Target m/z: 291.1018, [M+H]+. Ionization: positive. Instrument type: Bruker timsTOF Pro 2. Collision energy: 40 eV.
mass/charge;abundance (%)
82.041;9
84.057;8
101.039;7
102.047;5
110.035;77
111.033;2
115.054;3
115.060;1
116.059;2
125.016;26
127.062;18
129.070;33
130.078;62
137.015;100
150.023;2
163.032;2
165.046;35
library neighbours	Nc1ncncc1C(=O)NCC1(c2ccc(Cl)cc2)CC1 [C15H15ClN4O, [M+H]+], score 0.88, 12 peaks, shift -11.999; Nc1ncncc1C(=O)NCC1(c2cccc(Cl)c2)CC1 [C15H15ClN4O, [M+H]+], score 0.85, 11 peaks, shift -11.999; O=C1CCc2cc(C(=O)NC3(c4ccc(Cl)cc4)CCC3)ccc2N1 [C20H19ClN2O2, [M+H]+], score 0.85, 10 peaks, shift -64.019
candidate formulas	C11H15F5O3 (+1.3 ppm), C14H15ClN4O (+3.7 ppm), C8H17ClF2N4O3 (-4.1 ppm), C14H14F4O2 (+5.3 ppm), C9H15ClF4N4 (+8.2 ppm); 44 CHNOPSFCl formulas within 10 ppm
formula	C14H15ClN4O
fragments	165.046 C10H10Cl+; 137.015 C8H6Cl+; 130.078 C10H10+; 129.070 C10H9+; 127.062 C4H7N4O+; 125.016 C7H6Cl+; 110.035 C4H4N3O+; 82.041 C3H4N3+
smiles	O=C(Nc1cn[nH]c1)NC1(c2ccc(Cl)cc2)CCC1
name	3-[1-(4-chlorophenyl)cyclobutyl]-1-(1H-pyrazol-4-yl)urea
